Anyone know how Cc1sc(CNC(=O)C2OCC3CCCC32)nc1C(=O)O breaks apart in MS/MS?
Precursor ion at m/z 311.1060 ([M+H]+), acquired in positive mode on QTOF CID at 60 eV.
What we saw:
BIG PEAKS, 30-100%: 93.070 [C7H9+]; 77.039 [C6H5+]; 91.055 [C7H7+]; 111.081 [C7H11O+] | MID-SIZE PEAKS, 5-30%: 81.070 [C6H9+]; 67.054 [C5H7+]; 79.054 [C6H7+]; 110.006 [C5H4NS+]; 138.001 [C6H4NOS+]; 82.995 [C4H3S+] | SMALL PEAKS, 0-5%: 126.002 [C5H4NOS+]; 65.038 [C5H5+]
